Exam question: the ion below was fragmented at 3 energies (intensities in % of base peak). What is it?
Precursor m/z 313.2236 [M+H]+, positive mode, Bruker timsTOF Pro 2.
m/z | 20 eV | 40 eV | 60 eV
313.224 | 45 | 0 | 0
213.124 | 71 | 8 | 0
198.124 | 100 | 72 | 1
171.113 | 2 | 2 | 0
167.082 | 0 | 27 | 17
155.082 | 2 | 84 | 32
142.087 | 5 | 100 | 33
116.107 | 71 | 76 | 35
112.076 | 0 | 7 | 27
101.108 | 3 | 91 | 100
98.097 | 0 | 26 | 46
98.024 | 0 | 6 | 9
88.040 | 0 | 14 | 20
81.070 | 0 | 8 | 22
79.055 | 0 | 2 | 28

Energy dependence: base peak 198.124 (C9H16N3O2+) at low CE -> 101.108 (C5H13N2+) at high CE.
1. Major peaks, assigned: 213.124 C10H17N2O3+, 198.124 C9H16N3O2+, 167.082 C8H11N2O2+, 155.082 C7H11N2O2+, 142.087 C7H12NO2+, 116.107 C6H14NO+, 112.076 C6H10NO+, 101.108 C5H13N2+
2. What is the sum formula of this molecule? C15H28N4O3
3. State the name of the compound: 3-(hydroxymethyl)-N-[3-(4-methylpiperazin-1-yl)-3-oxopropyl]piperidine-1-carboxamide
4. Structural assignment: N1(C(=O)CCNC(=O)N2CCCC(CO)C2)CCN(C)CC1
